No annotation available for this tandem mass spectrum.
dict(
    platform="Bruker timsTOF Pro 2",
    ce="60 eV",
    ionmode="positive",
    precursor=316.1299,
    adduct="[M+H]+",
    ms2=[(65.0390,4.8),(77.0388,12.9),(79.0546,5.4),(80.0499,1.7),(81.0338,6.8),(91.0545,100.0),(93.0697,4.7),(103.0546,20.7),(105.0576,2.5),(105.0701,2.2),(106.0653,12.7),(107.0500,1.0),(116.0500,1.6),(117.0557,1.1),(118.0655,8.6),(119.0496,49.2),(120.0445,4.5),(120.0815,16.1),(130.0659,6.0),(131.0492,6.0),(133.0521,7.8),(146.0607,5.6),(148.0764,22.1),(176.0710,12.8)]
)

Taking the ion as [M+H]+, the neutral mass is 316.1299 - 1.0073 = 315.1226 Da.
Accurate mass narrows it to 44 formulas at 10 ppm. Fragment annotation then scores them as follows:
C9H17N9O2S +0.1 ppm, 100%
C13H18FN3O5 -1.3 ppm, 100%
C16H17N3O4 +2.3 ppm, 100%
C14H22NO5P -3.0 ppm, 100%
Result: C16H17N3O4 (+2.3 ppm, RDBE 10). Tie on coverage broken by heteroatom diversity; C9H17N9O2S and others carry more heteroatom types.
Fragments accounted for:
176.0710 C10H10NO2+, loss of C6H8N2O2
148.0764 C9H10NO+, loss of C7H8N2O3
120.0815 C8H10N+, loss of C8H8N2O4
119.0496 C8H7O+, loss of C8H11N3O3
118.0655 C8H8N+, loss of C8H10N2O4
106.0653 C7H8N+, loss of C9H10N2O4
103.0546 C8H7+, loss of C8H11N3O4
91.0545 C7H7+, loss of C9H11N3O4; benzyl/tropylium
77.0388 C6H5+, loss of C10H13N3O4; phenyl
Substructures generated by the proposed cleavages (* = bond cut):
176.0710 *C(C)c1ccc2c(c1)NC(=O)CO2
The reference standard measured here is 3-[(furan-2-yl)methyl]-1-[1-(3-oxo-3,4-dihydro-2H-1,4-benzoxazin-6-yl)ethyl]urea, C16H17N3O4, CC(NC(=O)NCc1ccco1)c1ccc2c(c1)NC(=O)CO2.
